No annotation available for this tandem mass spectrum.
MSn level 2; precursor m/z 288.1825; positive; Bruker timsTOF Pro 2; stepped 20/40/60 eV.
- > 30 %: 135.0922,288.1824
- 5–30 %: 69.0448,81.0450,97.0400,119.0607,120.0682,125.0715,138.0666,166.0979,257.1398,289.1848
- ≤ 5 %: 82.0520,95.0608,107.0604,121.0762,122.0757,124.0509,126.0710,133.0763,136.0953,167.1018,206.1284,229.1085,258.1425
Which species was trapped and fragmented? [M+H]+. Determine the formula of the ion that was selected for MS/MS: C15H22N5O+. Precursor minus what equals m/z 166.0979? C7H10N2. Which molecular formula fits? C15H21N5O. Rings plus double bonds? 8. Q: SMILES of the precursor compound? CCn1ccnc(N(C)CC2CCc3nccn3C2)c1=O. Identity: 1-ethyl-3-[({5H,6H,7H,8H-imidazo[1,2-a]pyridin-6-yl}methyl)(methyl)amino]-1,2-dihydropyrazin-2-one.
